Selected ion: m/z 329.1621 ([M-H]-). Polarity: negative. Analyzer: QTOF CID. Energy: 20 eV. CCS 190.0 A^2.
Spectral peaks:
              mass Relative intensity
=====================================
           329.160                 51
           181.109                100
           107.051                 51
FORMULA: C17H22N4O3
FRAGMENTS: 181.109 C8H13N4O-, 107.051 C7H7O-
SMILES: Cc1ccccc1OCC(=O)N(C)CC1OCCC1c1ncn[nH]1
